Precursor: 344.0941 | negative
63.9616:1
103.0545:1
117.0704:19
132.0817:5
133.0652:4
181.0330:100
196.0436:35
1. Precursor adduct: [M-H]-
2. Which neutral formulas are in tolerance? C10H20FN3O7S (+2.3 ppm), C13H17ClFN5O3 (+2.8 ppm), C18H19NO4S (-6.1 ppm), C16H13F2N5O2 (-6.8 ppm); 80 CHNOPSFCl formulas within 10 ppm
3. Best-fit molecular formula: C18H19NO4S
4. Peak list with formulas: 196.0436 C9H10NO2S-, 181.0330 C9H9O2S-, 133.0652 C9H9O-, 132.0817 C9H10N-, 117.0704 C9H9-
5. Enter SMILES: O=C(O)C(Cc1ccccc1)NS(=O)(=O)c1ccc2c(c1)CCC2
6. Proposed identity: (2R)-2-(2,3-dihydro-1H-indene-5-sulfonamido)-3-phenylpropanoic acid
7. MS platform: Bruker timsTOF Pro 2
8. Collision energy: 40 eV
9. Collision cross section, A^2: 183.8
